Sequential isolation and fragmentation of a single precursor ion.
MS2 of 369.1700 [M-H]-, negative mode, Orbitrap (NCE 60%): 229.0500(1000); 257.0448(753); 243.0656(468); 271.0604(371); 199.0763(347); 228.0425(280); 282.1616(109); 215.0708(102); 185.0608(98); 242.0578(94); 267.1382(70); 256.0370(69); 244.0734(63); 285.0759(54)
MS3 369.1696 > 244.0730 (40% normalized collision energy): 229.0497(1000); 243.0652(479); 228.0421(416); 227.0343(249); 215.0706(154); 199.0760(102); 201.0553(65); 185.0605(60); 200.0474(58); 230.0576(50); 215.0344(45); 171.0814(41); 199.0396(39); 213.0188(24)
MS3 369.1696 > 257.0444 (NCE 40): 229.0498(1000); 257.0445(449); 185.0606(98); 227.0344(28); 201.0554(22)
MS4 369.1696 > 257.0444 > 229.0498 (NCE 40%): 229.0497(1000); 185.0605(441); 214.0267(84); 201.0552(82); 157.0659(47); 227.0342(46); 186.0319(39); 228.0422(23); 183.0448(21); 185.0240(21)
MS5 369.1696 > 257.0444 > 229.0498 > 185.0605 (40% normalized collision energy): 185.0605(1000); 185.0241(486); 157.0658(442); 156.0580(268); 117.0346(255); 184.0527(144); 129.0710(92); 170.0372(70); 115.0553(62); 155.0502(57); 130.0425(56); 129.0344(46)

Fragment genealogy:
C22H25O5- -(C8H13O)-> C14H12O4-
C22H25O5- -(C8H16)-> C14H9O5- -(CO)-> C13H9O4- -(CO2)-> C12H9O2-
Formula	C22H26O5
Class	Organoheterocyclic compounds > Naphthofurans
Smiles	COC1=C(C)C(=O)c2c(cc(O)c3c2OC(C)C3(C)CCC=C(C)C)C1=O
Name	Furaquinocin C
